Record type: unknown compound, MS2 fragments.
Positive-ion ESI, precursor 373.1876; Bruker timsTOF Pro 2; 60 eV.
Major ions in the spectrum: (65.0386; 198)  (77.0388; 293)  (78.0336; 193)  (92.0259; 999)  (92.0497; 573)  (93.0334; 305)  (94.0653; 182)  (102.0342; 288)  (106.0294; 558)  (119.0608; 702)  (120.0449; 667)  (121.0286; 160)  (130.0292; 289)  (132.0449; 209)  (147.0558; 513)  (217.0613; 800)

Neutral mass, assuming [M+H]+: 373.1876 - 1.0073 = 372.1803 Da.
Within 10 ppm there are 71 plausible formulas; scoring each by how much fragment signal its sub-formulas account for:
C12H24N10O2S -0.3 ppm, 100%
C19H24N4O4 +1.5 ppm, 100%
C17H26F2N4OS +2.1 ppm, 100%
C13H25N8O3P +4.3 ppm, 100%
Candidate C19H24N4O4 preferred (+1.5 ppm, RDBE 10); candidates such as C12H24N10O2S achieve the same coverage only with more heteroatom kinds.
Subformula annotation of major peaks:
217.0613 C11H9N2O3+, loss of C8H16N2O
120.0449 C7H6NO+, loss of C12H19N3O3
119.0608 C7H7N2+, loss of C12H18N2O4
106.0294 C6H4NO+, loss of C13H21N3O3
92.0497 C6H6N+, loss of C13H19N3O4
The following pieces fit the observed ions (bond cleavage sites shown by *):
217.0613 *C(=O)c1cccc(OCc2noc(C)n2)c1
120.0449 *NC(=O)c1cccc(*)c1
Structure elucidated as Cc1nc(COc2cccc(C(=O)NCC3CN(C4CC4)CCO3)c2)no1; its formula is C19H24N4O4.
